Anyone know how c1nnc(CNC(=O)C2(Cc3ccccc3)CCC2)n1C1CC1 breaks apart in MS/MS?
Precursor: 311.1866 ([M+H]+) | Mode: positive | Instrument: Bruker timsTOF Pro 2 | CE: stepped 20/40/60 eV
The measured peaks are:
- major: 91.055 [C7H7+], 145.102 [C11H13+], 311.187 [C18H23N4O+]
- moderate: 110.072 [C5H8N3+], 122.072 [C6H8N3+], 139.099 [C6H11N4+]
- minor: 117.070 [C9H9+], 293.177 [C18H21N4+]
CCS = 170.8
